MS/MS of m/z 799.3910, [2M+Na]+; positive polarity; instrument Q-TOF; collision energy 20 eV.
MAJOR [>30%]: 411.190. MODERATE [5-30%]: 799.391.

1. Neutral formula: C21H28N2O5
2. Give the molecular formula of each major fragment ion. 411.190 C21H28N2NaO5+
